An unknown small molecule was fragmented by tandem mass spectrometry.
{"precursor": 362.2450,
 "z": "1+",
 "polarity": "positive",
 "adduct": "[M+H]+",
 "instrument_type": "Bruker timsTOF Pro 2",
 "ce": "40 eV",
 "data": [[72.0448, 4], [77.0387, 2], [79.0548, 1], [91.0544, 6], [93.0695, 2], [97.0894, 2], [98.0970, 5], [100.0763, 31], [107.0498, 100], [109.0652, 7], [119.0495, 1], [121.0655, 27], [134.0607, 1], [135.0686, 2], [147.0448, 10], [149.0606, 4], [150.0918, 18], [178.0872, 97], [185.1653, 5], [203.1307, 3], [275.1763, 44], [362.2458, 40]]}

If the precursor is [M+H]+, then M = 362.2450 - 1.0073 = 361.2377 Da.
The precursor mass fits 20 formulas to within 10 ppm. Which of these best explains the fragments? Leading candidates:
C13H31N9OS +1.4 ppm, 99%
C20H31N3O3 +3.3 ppm, 100%
C14H32N7O2P +6.1 ppm, 70%
C13H28FN9O2 +7.5 ppm, 70%
C17H33ClFN5 -8.7 ppm, 73%
Parsimony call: C20H31N3O3 (+3.3 ppm, RDBE 7) beats C13H31N9OS, which covers the fragments equally but needs more heteroatom kinds.
Consistent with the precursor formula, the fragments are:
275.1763 C16H23N2O2+, loss of morpholine (C4H9NO)
178.0872 C10H12NO2+, loss of C10H20N2O
150.0918 C9H12NO+, loss of C11H20N2O2
147.0448 C9H7O2+, loss of C11H25N3O
121.0655 C8H9O+, loss of C12H23N3O2
107.0498 C7H7O+, loss of C13H25N3O2
100.0763 C5H10NO+, loss of C15H22N2O2; methylene-morpholinium
Structural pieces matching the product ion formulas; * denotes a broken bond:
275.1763 *CC1CCCN(Cc2ccccc2OCC(=O)NC)C1
178.0872 *Cc1ccccc1OCC(=O)NC
147.0448 *Cc1ccccc1OCC(*)=O
121.0655 *COc1ccccc1C*
Taken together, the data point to CNC(=O)COc1ccccc1CN1CCCC(CN2CCOCC2)C1 (C20H31N3O3).
